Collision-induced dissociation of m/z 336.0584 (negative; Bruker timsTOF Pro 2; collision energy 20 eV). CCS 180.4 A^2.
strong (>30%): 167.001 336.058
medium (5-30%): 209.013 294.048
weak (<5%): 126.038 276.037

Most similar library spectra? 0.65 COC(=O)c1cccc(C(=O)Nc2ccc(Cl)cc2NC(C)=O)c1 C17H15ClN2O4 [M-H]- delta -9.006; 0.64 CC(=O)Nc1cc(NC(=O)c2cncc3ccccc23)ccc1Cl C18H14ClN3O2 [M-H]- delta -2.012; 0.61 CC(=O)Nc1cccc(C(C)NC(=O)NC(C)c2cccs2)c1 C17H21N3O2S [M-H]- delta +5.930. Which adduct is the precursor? [M-H]-. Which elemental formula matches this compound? C15H16ClN3O2S. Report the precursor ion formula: C15H15ClN3O2S-. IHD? 9. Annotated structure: CC(=O)Nc1ccc(Cl)cc1NC(=O)c1cnc(C(C)C)s1.
